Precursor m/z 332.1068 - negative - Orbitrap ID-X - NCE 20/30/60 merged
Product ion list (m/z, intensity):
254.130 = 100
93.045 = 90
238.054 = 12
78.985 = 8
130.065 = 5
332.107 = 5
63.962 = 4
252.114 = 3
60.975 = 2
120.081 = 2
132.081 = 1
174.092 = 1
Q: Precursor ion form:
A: [M-H]-
Q: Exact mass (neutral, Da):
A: 333.1147
Q: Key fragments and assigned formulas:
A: 254.130 C15H16N3O-, 238.054 C11H12NO3S-, 130.065 C9H8N-, 93.045 C5H5N2-, 78.985 CH3O2S-
Q: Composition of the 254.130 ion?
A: C15H16N3O-
Q: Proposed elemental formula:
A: C16H19N3O3S
Q: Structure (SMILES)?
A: Cc1ccc(C)c(N(CC(=O)Nc2cccnc2)S(C)(=O)=O)c1
Q: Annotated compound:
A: 2-[2,5-dimethyl(methylsulfonyl)anilino]-N-(3-pyridinyl)acetamide
